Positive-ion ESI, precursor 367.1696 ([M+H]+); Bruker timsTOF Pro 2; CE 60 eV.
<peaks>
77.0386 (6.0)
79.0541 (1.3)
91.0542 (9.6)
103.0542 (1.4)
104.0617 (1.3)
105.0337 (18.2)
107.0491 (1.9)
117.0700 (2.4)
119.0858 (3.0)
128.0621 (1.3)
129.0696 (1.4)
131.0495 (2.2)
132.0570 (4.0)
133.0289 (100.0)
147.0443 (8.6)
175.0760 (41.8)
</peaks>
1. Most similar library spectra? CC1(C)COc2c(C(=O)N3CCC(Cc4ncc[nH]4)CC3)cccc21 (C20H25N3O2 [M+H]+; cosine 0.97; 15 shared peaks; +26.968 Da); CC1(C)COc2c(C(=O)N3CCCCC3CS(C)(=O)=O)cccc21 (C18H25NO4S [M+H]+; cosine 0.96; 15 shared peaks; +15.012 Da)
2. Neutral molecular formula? C18H26N2O4S
3. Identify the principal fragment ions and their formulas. 175.0760 C11H11O2+; 133.0289 C8H5O2+; 105.0337 C7H5O+
4. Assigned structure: CC1(C)COc2c(C(=O)N3CCC(CNS(C)(=O)=O)CC3)cccc21
